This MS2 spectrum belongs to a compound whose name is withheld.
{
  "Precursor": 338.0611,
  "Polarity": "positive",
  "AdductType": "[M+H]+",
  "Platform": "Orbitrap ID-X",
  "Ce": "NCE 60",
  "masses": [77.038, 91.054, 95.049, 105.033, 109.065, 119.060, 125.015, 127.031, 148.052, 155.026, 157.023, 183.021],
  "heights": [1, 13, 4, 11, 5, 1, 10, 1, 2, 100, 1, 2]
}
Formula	C16H16ClNO3S
Smiles	COC(=O)C(c1ccccc1Cl)N1CCC2SC(=O)C=C2C1
Name	clopidogrel thiolactone
